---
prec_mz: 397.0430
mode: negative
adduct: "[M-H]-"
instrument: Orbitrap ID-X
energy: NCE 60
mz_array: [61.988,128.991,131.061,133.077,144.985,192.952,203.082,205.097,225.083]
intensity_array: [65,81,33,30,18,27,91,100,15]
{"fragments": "205.097 C11H13N2O2-, 203.082 C11H11N2O2-, 133.077 C8H9N2-, 131.061 C8H7N2-, 128.991 C6H3ClF-", "formula": "C17H16ClFN2O4S", "groups": "amide; methoxy; aniline nitrogen; sulfonamide; benzene ring; aryl fluoride; aryl chloride", "smiles": "COCC(=O)N1CCc2c(NS(=O)(=O)c3cc(F)ccc3Cl)cccc21"}
